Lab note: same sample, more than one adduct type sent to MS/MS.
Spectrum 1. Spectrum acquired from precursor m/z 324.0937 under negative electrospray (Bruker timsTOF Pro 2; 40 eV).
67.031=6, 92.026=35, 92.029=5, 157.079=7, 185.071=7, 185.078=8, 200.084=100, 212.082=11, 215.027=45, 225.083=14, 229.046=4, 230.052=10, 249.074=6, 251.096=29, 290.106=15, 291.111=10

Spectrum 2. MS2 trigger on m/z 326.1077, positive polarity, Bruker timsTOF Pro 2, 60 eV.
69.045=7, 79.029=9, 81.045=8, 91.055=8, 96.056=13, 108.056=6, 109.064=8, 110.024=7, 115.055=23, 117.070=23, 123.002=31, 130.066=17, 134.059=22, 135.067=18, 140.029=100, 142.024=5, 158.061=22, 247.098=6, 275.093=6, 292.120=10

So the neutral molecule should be 325.1010 from 324.0937 as [M-H]-; 325.1004 from 326.1077 as [M+H]+.
{"formula": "C16H15N5OS", "fragments": "from the [M+H]+ precursor, 140.029 C5H6N3S+; 123.002 C5H3N2S+; 96.056 C4H6N3+; 81.045 C4H5N2+; 79.029 C4H3N2+", "smiles": "Cc1c(-c2ccccc2)[nH]c(SCc2nccc(N)n2)nc1=O"}
